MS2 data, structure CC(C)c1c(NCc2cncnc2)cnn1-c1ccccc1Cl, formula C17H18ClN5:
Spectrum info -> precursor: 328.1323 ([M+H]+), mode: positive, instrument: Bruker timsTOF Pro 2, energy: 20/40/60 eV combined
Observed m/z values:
STRONG (> 30 %) at m/z 138.0111, 220.0651, 235.0877, 328.1326.
MEDIUM (5–30 %) at m/z 109.0763, 111.0000, 158.0827, 180.0581, 183.0895, 184.0868, 185.0934, 193.0473, 201.1139, 202.1205, 219.0687, 311.1056.
CCS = 177.7
